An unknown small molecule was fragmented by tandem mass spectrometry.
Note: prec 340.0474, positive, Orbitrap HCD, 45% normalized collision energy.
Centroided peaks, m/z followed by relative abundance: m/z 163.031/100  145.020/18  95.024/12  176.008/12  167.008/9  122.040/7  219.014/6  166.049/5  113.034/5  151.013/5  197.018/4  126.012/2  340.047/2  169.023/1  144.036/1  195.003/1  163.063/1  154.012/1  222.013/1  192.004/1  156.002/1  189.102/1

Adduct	[M+H]+
Neutral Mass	339.0402
Formula	C13H8F3N5OS
Smiles	O=C(Nc1nc(-c2ccc(F)cc2)ns1)c1ccn(C(F)F)n1
